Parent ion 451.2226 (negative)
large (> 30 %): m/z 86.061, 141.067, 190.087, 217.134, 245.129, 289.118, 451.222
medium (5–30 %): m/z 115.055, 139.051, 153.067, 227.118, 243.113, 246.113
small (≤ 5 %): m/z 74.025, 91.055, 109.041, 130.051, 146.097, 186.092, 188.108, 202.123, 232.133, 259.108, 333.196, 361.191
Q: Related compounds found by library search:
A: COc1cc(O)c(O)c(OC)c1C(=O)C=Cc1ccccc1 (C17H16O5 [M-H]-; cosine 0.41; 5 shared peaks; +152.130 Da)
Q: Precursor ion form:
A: [M-H]-
Q: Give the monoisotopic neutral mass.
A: 452.2311
Q: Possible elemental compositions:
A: C21H32F4N2O4 (+0.1 ppm), C26H32N2O5 (-2.8 ppm), C21H35ClF6O (+4.0 ppm), C27H36N2S2 (-4.7 ppm), C20H38Cl2N4O3 (-4.9 ppm); 71 CHNOPSFCl formulas within 5 ppm
Q: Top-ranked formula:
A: C26H32N2O5
Q: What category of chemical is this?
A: Organic acids and derivatives > Peptidomimetics > Peptoid-peptide hybrids
Q: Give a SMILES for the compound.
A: CCOC(=O)C(CCc1ccccc1)NC(C)C(=O)N(CC(=O)O)C1Cc2ccccc2C1
Q: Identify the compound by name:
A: Delapril
Q: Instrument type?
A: Orbitrap ID-X
Q: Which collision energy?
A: 20% (normalized)
